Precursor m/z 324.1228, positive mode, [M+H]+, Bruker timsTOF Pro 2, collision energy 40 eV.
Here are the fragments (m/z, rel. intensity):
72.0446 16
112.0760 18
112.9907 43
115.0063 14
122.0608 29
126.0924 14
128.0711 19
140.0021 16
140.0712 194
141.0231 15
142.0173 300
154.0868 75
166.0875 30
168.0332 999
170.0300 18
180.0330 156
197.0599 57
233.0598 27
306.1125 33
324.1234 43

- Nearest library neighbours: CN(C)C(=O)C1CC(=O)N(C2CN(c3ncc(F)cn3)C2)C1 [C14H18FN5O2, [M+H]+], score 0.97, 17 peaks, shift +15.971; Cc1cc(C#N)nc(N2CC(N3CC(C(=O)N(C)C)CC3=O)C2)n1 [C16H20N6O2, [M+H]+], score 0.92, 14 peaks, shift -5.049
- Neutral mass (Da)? 323.1149
- Which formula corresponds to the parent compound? C14H18ClN5O2
- Parent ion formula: C14H19ClN5O2+
- Fragmentation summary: 306.1125 C14H17ClN5O+, 180.0330 C8H7ClN3+, 168.0332 C7H7ClN3+, 154.0868 C8H12NO2+, 142.0173 C5H5ClN3+, 140.0712 C7H10NO2+, 112.9907 C4H2ClN2+
- What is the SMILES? n1cc(Cl)cnc1N1CC(N2CC(C(=O)N(C)C)CC2=O)C1
- Record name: 1-[1-(5-chloropyrimidin-2-yl)azetidin-3-yl]-N,N-dimethyl-5-oxopyrrolidine-3-carboxamide
